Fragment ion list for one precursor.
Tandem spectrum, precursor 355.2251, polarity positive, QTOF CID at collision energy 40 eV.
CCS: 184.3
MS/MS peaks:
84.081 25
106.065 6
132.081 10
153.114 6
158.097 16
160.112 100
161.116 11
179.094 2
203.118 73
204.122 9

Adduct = [M+H]+
Formula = C19H26N6O
Smiles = O=C(NC1CCN(c2ccccc2)CC1)N1CCCC(n2cncn2)C1
